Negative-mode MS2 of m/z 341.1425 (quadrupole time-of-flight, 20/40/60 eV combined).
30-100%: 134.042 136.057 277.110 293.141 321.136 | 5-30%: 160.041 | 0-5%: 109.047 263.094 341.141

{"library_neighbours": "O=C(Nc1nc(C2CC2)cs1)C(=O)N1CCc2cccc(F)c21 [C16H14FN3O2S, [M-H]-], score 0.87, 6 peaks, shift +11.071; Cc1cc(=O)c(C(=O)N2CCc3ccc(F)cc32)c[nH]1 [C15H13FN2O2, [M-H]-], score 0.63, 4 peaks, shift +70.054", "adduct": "[M-H]-", "neutral_mass": "342.1492", "candidate_formulas": "C12H25Cl2FN6 (-1.2 ppm), C18H19FN4O2 (+1.7 ppm), C16H29Cl2FO2 (-9.0 ppm), C18H24F2O2S (+9.6 ppm), C9H23ClN8O4 (-9.7 ppm); 55 CHNOPSFCl formulas within 10 ppm", "formula": "C18H19FN4O2", "smiles": "CC(C)(C)c1ncc(NC(=O)C(=O)N2CCc3cccc(F)c32)cn1"}
